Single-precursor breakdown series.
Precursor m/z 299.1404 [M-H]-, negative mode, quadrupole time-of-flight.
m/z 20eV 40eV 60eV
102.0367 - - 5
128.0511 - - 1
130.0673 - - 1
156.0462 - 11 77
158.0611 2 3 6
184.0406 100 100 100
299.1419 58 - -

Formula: C17H20N2O3. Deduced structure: CN(CC1CC(O)C1)C(=O)Cc1cc2ccccc2[nH]c1=O.
